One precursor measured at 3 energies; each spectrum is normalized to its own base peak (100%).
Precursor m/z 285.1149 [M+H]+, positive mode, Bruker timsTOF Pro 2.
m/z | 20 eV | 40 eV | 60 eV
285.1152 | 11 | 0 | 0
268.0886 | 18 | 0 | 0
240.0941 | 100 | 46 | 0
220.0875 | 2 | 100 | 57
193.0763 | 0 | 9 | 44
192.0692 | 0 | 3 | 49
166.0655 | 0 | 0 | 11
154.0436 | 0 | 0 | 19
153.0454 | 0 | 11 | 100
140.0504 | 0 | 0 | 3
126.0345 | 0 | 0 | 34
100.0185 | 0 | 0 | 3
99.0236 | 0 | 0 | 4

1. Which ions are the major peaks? 268.0886 C15H11FN3O+; 240.0941 C14H11FN3+; 193.0763 C13H9N2+
2. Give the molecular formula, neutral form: C15H13FN4O
3. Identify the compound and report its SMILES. N#Cc1cc(N2CC(F)CC2C(N)=O)nc2ccccc12
